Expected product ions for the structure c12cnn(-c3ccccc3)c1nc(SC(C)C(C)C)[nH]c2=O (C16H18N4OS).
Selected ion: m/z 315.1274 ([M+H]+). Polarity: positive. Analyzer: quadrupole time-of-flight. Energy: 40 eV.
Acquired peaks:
MID-SIZE PEAKS:
143.0614, 144.0476, 158.0723, 169.0413, 202.0442
BIG PEAKS:
186.0671, 228.0235 [C11H6N3OS+], 245.0503 [C11H9N4OS+]
CCS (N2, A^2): 173.3
